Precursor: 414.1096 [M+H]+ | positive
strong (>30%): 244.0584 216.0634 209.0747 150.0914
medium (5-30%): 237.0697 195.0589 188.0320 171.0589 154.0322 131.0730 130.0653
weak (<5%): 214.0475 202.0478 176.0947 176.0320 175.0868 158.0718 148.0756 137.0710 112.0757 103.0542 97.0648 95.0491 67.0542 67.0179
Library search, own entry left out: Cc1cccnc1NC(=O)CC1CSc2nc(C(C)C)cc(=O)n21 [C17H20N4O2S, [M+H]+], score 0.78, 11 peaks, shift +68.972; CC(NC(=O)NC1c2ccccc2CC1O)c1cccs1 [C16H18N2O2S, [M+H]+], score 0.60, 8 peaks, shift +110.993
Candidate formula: C18H18F3N3O3S
Structure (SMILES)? c1(C(C)C)cc(=O)n2c(n1)SCC2CC(=O)Nc1ccc(OC(F)(F)F)cc1
Instrument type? Orbitrap ID-X
CE: 60% (normalized)
